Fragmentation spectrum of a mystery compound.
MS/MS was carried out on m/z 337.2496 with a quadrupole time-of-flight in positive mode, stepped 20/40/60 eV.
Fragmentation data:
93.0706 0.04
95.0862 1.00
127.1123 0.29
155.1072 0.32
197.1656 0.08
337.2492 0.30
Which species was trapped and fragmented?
[M+H]+
Which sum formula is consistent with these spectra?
C19H32N2O3
Structure, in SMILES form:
COCCC1(C(=O)N2CCCC(C(=O)N3CCCC3)C2)CCCC1
Which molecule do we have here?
1-[1-(2-methoxyethyl)cyclopentanecarbonyl]-3-(pyrrolidine-1-carbonyl)piperidine
